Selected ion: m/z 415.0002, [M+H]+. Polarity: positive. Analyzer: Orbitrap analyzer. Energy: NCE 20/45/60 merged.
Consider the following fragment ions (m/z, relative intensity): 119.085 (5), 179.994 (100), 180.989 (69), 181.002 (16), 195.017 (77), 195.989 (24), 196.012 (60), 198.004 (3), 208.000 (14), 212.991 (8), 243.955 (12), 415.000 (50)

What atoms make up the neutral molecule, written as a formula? C16H15ClN2O3S3. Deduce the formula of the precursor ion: C16H16ClN2O3S3+. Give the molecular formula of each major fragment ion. 196.012 C8H8N2S2+; 180.989 C7H5N2S2+; 179.994 C8H6NS2+. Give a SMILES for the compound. CSc1nc2ccc(S(=O)(=O)NCCOc3ccc(Cl)cc3)cc2s1.
